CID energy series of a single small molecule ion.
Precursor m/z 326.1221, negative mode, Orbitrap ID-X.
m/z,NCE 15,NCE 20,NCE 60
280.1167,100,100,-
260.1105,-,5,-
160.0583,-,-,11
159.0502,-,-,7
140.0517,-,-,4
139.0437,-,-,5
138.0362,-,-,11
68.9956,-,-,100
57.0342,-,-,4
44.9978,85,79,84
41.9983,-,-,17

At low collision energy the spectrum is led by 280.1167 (C12H17F3NO3-); at high energy, 68.9956 (CF3-) takes over.
ADDUCT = [M+HCOO]-
FRAGMENTS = 280.1167 C12H17F3NO3-; 160.0583 C7H8F2NO-; 138.0362 C7H5FNO-; 68.9956 CF3-; 44.9978 CHO2-; 41.9983 CNO-
FORMULA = C12H18F3NO3
SMILES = CC(C)(C)OC(=O)N1CCC(C(=O)C(F)(F)F)CC1
